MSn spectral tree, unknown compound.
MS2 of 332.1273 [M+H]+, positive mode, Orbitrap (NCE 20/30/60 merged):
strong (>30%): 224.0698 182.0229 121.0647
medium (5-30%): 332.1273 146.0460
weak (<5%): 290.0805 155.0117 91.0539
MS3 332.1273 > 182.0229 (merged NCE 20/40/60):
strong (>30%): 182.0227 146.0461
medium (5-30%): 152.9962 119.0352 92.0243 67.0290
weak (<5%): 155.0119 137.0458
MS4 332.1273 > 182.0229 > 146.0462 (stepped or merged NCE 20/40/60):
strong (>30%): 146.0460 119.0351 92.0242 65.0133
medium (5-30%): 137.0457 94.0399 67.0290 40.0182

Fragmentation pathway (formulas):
C16H19ClN5O+ -(C10H14O)-> C6H5ClN5+ -(ClH)-> C6H4N5+
1. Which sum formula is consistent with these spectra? C16H18ClN5O
2. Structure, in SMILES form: COc1ccc(CNc2nc(Cl)nc3c2ncn3C(C)C)cc1
